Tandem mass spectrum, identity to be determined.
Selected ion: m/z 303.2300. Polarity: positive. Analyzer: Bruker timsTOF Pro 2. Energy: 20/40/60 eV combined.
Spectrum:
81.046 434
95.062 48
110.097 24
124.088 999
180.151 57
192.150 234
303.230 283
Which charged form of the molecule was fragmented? [M+H]+. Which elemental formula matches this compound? C16H26N6. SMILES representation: c1c[nH]c(CN(C)CC2CCCN(C)C2c2cnn(C)c2)n1.
